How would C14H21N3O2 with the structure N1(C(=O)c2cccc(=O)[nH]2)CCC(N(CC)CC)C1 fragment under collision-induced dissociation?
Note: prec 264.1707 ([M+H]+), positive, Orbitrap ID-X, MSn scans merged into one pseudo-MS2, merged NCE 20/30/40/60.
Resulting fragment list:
mz <- c(191.0815, 112.0392, 264.1710, 94.0286, 236.1396, 86.0963, 74.0963)
intensity <- c(100, 79, 63, 31, 28, 16, 14)
annotation <- c("C10H11N2O2+", NA, "C14H22N3O2+", "C5H4NO+", "C12H18N3O2+", "C5H12N+", "C4H12N+")
